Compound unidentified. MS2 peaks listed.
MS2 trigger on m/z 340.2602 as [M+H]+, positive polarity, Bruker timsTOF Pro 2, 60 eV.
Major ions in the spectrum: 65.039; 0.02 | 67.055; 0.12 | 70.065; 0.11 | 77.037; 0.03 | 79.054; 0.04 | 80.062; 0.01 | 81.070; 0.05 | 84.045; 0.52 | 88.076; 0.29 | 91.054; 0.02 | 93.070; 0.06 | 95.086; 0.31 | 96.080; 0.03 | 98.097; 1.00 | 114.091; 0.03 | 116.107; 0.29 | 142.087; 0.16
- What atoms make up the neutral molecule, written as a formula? C18H33N3O3
- Write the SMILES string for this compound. CC1CN(C(=O)NCC2(N3CCOCC3)CCCCC2)CC(C)O1
